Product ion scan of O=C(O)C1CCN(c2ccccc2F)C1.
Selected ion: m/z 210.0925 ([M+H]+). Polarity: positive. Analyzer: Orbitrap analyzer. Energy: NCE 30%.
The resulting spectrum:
-----
(69.0335, 12) "C4H5O+"
(122.0402, 5) "C7H5FN+"
(124.0558, 6) "C7H7FN+"
(162.0716, 7) "C10H9FN+"
(164.0871, 100) "C10H11FN+"
(174.0716, 2) "C11H9FN+"
(192.0821, 14) "C11H11FNO+"
(210.0927, 18) "C11H13FNO2+"
-----
